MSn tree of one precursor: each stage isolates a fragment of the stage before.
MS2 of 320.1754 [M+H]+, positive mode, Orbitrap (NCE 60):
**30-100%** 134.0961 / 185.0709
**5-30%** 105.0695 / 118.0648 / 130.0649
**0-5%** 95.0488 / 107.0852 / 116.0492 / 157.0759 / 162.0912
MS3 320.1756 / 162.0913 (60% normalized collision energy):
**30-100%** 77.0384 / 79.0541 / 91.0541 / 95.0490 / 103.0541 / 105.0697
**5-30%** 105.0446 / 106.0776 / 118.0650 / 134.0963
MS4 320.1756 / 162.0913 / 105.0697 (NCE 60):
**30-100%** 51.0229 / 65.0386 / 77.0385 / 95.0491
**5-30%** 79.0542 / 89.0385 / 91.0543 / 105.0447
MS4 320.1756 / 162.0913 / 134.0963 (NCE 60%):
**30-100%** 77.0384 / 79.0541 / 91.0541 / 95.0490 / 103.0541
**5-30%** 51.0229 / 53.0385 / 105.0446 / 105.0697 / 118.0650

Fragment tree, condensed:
C20H22N3O+, minus C10H10N2 gives C10H12NO+, minus C2H3NO gives C8H9+
C20H22N3O+, minus C10H10N2 gives C10H12NO+, minus CO gives C9H12N+
1. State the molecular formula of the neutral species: C20H21N3O
2. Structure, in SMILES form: n1cc(C(=O)N(C)c2ccc(C)cc2C)c(C)n1-c1ccccc1
